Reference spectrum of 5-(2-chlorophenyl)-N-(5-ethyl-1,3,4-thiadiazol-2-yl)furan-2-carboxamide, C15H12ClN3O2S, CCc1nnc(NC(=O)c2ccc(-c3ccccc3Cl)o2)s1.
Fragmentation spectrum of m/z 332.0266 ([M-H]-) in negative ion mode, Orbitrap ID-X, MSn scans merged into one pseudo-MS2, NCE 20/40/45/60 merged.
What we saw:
41.0031 <20>; 41.9983 <2> = CNO-; 177.0111 <7> = C10H6ClO-; 202.0063 <2> = C11H5ClNO-; 202.9903 <4> = C11H4ClO2-; 245.0123 <100>; 332.0258 <25> = C15H11ClN3O2S-
